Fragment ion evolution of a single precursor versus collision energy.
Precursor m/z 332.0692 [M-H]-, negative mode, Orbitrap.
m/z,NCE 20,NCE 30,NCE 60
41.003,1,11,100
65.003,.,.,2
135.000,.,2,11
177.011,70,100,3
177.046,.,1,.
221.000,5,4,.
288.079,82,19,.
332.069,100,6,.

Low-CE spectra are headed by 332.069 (C17H15ClNO4-); high-CE spectra are headed by 41.003 (C2HO-).
FRAGMENTS: 288.079 C16H15ClNO2-; 177.011 C10H6ClO-; 41.003 C2HO-
FORMULA: C17H16ClNO4
SMILES: O=C(O)C1CCCN(C(=O)c2ccc(-c3ccccc3Cl)o2)C1
